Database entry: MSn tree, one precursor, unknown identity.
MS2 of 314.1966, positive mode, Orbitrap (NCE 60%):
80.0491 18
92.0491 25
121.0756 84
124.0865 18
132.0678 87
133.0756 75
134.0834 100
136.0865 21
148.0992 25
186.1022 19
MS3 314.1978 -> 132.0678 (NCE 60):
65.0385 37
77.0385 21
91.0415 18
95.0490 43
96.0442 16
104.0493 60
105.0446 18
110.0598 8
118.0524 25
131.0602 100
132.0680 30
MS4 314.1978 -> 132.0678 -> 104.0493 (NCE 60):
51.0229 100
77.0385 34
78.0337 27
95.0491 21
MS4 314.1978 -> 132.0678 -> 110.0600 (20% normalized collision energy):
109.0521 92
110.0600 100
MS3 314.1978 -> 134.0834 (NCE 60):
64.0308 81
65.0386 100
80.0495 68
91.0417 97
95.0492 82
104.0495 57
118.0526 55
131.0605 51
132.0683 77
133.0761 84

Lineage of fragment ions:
C17H24N5O+ -(C9H16N3O)-> C8H8N2+ -(CH2N)-> C7H6N+
C17H24N5O+ -(C9H14N3O)-> C8H10N2+
Adduct	[M+H]+
Formula	C17H23N5O
Smiles	Cc1cnc(NCc2ccnc(N3CCOC(C)C3)c2)nc1C
